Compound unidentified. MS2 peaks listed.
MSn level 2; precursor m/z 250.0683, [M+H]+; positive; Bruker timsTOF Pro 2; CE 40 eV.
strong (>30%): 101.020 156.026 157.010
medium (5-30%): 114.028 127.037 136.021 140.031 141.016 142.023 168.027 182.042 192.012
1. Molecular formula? C13H9F2NO2
2. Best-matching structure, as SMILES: C#CCN(CC#C)C(=O)c1c(O)cc(F)cc1F
3. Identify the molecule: 2,4-difluoro-6-hydroxy-N,N-bis(prop-2-yn-1-yl)benzamide
